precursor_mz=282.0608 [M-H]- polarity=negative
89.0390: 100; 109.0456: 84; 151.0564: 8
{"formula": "C13H14FNO3S", "smiles": "Cc1ccc(C(=O)NC2(C(=O)O)CCSC2)cc1F", "instrument": "Bruker timsTOF Pro 2", "collision_energy": "60 eV", "ccs": "166.4"}
